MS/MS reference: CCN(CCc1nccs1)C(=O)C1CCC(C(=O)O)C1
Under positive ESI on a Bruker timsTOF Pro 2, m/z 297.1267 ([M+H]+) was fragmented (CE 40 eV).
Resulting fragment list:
67.055 ; intensité 19 C5H7+
72.045 ; intensité 5 C3H6NO+
95.050 ; intensité 20 C6H7O+
100.022 ; intensité 74 C4H6NS+
112.022 ; intensité 100 C5H6NS+
113.060 ; intensité 10 C6H9O2+
140.107 ; intensité 16 C8H14NO+
168.102 ; intensité 8 C9H14NO2+
